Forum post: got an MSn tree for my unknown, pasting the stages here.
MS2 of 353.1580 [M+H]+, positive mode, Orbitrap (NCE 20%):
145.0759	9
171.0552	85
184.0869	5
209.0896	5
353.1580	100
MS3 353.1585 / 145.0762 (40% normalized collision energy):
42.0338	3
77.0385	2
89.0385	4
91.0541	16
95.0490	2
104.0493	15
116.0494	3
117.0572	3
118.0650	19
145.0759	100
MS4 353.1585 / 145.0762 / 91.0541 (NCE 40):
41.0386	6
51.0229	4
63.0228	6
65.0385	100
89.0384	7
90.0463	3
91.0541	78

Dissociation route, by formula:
C17H20F3N4O+, minus C8H11F3N2O gives C9H9N2+, minus C2H2N2 gives C7H7+
formula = C17H19F3N4O
smiles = O=C(NCC1CCN(CC(F)(F)F)C1)c1cncn1-c1ccccc1
